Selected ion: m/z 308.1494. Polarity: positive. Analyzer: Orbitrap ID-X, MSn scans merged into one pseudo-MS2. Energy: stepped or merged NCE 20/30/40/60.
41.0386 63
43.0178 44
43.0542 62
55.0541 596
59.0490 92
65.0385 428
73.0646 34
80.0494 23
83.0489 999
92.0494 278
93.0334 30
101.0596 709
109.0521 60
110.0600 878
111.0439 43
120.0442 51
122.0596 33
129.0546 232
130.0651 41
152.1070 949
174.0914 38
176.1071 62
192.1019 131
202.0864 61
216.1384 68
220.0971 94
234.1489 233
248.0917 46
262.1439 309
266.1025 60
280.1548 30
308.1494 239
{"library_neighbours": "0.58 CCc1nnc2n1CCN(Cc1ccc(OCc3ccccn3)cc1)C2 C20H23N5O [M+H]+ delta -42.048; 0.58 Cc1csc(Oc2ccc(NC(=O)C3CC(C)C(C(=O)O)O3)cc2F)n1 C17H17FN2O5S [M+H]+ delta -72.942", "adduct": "[M+H]+", "neutral_mass": "307.1420", "formula": "C16H21NO5", "precursor_ion": "C16H22NO5+", "rdbe": "7", "smiles": "CCCOc1ccccc1NC(=O)C1CC(C)C(C(=O)O)O1"}
